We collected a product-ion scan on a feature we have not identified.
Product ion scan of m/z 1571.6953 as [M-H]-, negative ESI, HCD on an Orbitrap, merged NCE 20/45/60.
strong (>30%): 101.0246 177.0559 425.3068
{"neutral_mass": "1572.6984", "precursor_ion": "C75H111O35-", "fragments": "177.0559 C10H9O3-, 101.0246 C4H5O3-", "formula": "C75H112O35", "rdbe": "20", "class": "Prenol lipids", "np_class": "Terpenoids > Triterpenoids", "groups": "carboxylic acid, ester, alcohol, methoxy, glycoside, benzene ring", "smiles": "COc1ccc(C=CC(=O)OC2C(C)OC(OC(=O)C34CCC(C)(C)CC3C3=CCC5C6(C)CC(O)C(OC7OC(CO)C(O)C(O)C7O)C(C)(C(=O)O)C6CCC5(C)C3(CO)CC4)C(OC3OC(C)C(OC4OCC(OC5OC(CO)C(O)C(O)C5O)C(O)C4O)C(O)C3O)C2OC2OC(C)C(O)C(O)C2O)cc1", "name": "Senegin III"}
